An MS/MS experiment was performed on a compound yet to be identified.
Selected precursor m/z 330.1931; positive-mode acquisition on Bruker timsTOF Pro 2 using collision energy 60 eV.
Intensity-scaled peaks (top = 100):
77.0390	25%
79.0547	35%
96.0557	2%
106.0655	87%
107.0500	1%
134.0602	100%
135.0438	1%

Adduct [M+H]+ -> M = 330.1931 - 1.0073 = 329.1858 Da
26 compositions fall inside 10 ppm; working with C17H23N5O2 (+2.0 ppm; RDBE 9).
Subformula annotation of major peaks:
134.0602 C8H8NO+, loss of C9H16N4O
106.0655 C7H8N+, loss of C10H16N4O2
77.0390 C6H5+, loss of C11H19N5O2; phenyl
Annotation: Cc1cc(C(=O)NCc2cnn(C)n2)ccc1NC(=O)CC(C)C, C17H23N5O2
